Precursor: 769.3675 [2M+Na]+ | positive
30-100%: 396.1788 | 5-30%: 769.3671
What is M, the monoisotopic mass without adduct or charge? 373.1889
Which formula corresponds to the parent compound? C21H27NO5
Instrument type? Bruker timsTOF Pro 2
Energy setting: 20 eV
Collision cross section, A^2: 267.6
